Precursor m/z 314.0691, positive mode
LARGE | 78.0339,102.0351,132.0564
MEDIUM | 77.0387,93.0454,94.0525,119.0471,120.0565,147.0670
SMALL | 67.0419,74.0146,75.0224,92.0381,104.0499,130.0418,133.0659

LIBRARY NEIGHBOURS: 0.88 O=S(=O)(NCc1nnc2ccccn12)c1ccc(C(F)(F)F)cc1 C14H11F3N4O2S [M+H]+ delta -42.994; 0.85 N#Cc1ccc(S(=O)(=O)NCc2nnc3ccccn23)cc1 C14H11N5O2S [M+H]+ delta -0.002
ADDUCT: [M+H]+
NEUTRAL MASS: 313.0633
FORMULA: C14H11N5O2S
NAME: 2-cyano-N-({[1,2,4]triazolo[4,3-a]pyridin-3-yl}methyl)benzene-1-sulfonamide
SMILES: N#Cc1ccccc1S(=O)(=O)NCc1nnc2ccccn12
INSTRUMENT: Bruker timsTOF Pro 2
COLLISION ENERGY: 60 eV
CCS: 163.5
